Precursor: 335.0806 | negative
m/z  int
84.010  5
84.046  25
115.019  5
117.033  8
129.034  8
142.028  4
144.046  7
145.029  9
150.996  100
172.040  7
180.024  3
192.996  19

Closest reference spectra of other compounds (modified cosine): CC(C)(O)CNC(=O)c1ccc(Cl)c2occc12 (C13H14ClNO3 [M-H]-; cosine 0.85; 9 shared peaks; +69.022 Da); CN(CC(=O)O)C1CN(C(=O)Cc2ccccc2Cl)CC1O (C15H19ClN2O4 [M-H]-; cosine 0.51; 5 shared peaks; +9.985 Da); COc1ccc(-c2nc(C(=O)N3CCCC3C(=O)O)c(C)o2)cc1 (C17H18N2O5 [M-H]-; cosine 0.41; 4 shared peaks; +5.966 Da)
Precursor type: [M-H]-
Composition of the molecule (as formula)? C16H17ClN2O4
Label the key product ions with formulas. 172.040 C10H6NO2-; 150.996 C8H4ClO-; 145.029 C9H5O2-; 144.046 C9H6NO-; 129.034 C9H5O-; 117.033 C8H5O-; 84.046 C4H6NO-; 84.010 C3H2NO2-
Any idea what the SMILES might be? O=C(NCC(O)CN1CCCC1=O)c1ccc(Cl)c2occc12
Instrument: Bruker timsTOF Pro 2
Energy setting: 60 eV
CCS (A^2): 179.7
